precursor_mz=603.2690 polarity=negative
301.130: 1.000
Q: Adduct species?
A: [2M-H]-
Q: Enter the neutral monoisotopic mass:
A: 302.1379
Q: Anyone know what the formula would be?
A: C15H18N4O3
Q: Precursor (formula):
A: C30H35N8O6-
Q: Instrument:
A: Bruker timsTOF Pro 2
Q: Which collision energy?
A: 20 eV
Q: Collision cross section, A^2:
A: 230.8
